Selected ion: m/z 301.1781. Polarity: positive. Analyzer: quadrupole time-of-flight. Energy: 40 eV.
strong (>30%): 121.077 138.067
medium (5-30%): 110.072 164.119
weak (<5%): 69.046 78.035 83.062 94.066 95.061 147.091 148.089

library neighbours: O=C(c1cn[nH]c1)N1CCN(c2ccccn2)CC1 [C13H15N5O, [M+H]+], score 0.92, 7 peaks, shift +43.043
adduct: [M+H]+
formula: C15H20N6O
smiles: Cn1nc(NC(=O)N2CCN(c3ccccn3)CC2)cc1C
